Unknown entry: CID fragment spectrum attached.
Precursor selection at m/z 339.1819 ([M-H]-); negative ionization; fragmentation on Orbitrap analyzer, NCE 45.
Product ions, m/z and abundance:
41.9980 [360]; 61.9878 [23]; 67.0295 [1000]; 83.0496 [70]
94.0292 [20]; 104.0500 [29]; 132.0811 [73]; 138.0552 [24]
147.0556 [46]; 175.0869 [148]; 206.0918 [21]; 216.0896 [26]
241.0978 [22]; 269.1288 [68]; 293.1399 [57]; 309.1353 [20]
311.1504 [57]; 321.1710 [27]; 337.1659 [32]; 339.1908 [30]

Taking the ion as [M-H]-, the neutral mass is 339.1819 + 1.0073 = 340.1892 Da.
5 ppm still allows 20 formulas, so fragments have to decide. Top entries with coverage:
C9H22F2N10O2 -1.0 ppm, 92%
C19H24N4O2 -2.2 ppm, 99%
C12H21FN10O +2.3 ppm, 89%
The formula C19H24N4O2 best accounts for the observed fragments, at -2.2 ppm and RDBE 10.
Working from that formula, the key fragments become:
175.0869 C10H11N2O-, loss of C9H12N2O
132.0811 C9H10N-, loss of C10H13N3O2
83.0496 C5H7O-, loss of C14H16N4O
67.0295 C3H3N2-, loss of C16H20N2O2
41.9980 CNO-, loss of C18H23N3O; cyanate
Identified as C1(c2ccc(C(=O)NC3CC(Cn4cccn4)CC3O)cn2)CCC1 (molecular formula C19H24N4O2).
